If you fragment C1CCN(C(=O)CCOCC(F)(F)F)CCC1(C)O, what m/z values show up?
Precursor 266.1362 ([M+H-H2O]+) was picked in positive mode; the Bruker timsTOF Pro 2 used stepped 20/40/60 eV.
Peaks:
|mass/charge|relative abundance|assignment|
|---|---|---|
|67.0433|0.05|C4H5N+|
|67.0549|0.07|C5H7+|
|79.0552|0.07||
|83.0856|0.17|C6H11+|
|95.0868|0.46|C7H11+|
|110.0963|0.07|C7H12N+|
|112.1123|0.84|C7H14N+|
|113.0233|0.25||
|166.1230|0.08|C10H16NO+|
|184.0581|0.13|C6H9F3NO2+|
|266.1354|1.00|C12H19F3NO2+|
Ion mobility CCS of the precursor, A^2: 154.4
